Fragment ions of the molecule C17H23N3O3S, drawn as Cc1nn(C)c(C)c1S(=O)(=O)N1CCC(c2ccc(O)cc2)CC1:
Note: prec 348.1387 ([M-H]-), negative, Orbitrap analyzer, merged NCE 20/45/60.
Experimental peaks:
tall at m/z 348.139 [C17H22N3O3S-] 173.038 [C6H9N2O2S-] 119.050 [C8H7O-].
medium at m/z 310.120 109.077 [C6H9N2-] 41.998.
